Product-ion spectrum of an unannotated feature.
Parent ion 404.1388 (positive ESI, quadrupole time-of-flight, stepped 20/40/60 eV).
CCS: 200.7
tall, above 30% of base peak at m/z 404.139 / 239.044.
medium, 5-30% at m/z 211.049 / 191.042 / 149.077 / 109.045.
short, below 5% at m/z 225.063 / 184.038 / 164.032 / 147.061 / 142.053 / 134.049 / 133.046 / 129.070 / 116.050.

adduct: [M+H]+
formula: C21H17F4N3O
smiles: C(=O)(c1ccc(-n2ccc(C(F)(F)F)n2)cc1)N1CCC(c2cccc(F)c2)C1
